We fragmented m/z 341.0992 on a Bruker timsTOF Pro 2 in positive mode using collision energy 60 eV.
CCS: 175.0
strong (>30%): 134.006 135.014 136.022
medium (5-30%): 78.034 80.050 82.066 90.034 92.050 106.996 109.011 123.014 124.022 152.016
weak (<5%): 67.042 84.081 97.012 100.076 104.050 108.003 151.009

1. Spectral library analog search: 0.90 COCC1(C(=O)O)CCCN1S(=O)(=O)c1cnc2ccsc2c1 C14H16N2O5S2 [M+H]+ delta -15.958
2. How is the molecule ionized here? [M+H]+
3. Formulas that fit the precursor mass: C15H20N2O3S2 (+1.1 ppm), C15H18ClFN4S (-1.6 ppm), C9H14F2N6O6 (-7.0 ppm), C15H13ClN8 (-9.5 ppm); 93 CHNOPSFCl formulas within 10 ppm
4. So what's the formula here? C15H20N2O3S2
5. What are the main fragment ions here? 136.022 C7H6NS+; 135.014 C7H5NS+; 134.006 C7H4NS+; 100.076 C5H10NO+; 92.050 C6H6N+; 82.066 C5H8N+; 80.050 C5H6N+; 78.034 C5H4N+
6. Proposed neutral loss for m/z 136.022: C8H15NO3S
7. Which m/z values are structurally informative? 84.081 = tetrahydropyridinium (piperidine type)
8. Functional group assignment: sulfonamide, pyridine, piperidine, thiophene
9. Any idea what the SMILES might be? CCCOC1CCCN(S(=O)(=O)c2cnc3ccsc3c2)C1
